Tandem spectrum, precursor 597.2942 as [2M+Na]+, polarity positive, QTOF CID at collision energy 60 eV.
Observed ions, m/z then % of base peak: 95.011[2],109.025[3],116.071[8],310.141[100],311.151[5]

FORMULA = C17H21NO3
GROUPS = amide; methoxy; benzene ring; furan
SMILES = COc1ccc(C(C)(C)C)cc1NC(=O)c1ccc(C)o1
